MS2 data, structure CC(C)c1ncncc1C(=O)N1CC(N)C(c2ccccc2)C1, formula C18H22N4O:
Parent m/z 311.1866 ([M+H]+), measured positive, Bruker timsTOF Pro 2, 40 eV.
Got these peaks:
(149.071 : 100) <C8H9N2O+> | (146.097 : 42) <C10H12N+> | (131.061 : 32) <C8H7N2+> | (121.076 : 27) <C7H9N2+> | (129.070 : 24) <C10H9+>
(94.065 : 18) | (104.050 : 14) <C7H6N+> | (163.124 : 7) <C10H15N2+> | (122.060 : 5) | (117.070 : 5) <C9H9+>
(119.061 : 4) <C7H7N2+> | (77.039 : 4) <C6H5+>
CCS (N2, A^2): 177.2
